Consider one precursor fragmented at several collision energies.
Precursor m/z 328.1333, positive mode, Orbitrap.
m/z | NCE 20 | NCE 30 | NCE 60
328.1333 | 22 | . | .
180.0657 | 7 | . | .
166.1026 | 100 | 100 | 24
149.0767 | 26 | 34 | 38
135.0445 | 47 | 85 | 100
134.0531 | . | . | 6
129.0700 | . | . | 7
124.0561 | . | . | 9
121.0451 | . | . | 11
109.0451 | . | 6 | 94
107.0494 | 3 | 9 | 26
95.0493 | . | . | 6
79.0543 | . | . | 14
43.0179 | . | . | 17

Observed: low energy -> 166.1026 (C10H13FN+) base peak; high energy -> 135.0445 (C8H7O2+) base peak.
1. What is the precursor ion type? [M+H]+
2. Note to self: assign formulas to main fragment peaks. 166.1026 C10H13FN+; 149.0767 C10H10F+; 135.0445 C8H7O2+; 121.0451 C8H6F+; 109.0451 C7H6F+; 107.0494 C7H7O+; 79.0543 C6H7+; 43.0179 C2H3O+
3. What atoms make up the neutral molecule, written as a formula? C19H18FNO3
4. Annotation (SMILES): O=C(NCC1(c2ccc(F)cc2)CC1)C1COc2ccccc2O1
